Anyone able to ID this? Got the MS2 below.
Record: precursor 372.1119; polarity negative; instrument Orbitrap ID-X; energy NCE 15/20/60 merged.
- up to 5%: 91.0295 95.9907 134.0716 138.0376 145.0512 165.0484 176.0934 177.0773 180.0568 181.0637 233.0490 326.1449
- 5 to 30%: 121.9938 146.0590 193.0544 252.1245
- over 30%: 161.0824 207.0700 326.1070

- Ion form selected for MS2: [M+HCOO]-
- Formula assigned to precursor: C17H18N5O3S-
- Formula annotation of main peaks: 326.1070 C16H16N5OS-, 207.0700 C9H11N4S-, 161.0824 C8H9N4-
- Determine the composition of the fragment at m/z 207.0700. C9H11N4S-
- Deduce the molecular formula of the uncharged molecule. C16H17N5OS
- Which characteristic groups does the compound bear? amide; thioether; benzene ring
- Connectivity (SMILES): CC(C)c1nnc2ccc(SCC(=O)Nc3ccccc3)nn12
